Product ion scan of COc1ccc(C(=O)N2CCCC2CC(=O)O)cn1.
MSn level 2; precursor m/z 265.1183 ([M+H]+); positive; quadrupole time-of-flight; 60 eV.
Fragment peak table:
93.021   100 (C5H3NO+); 95.013   96 (C5H3O2+); 108.045   89 (C6H6NO+); 136.040   63 (C7H6NO2+)
109.053   48 (C6H7NO+); 78.035   37 (C5H4N+); 80.051   30 (C5H6N+); 70.066   29 (C4H8N+)
122.024   20 (C6H4NO2+); 81.034   13 (C5H5O+); 68.050   10 (C4H6N+); 77.027   8 (C5H3N+)
CCS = 159.6
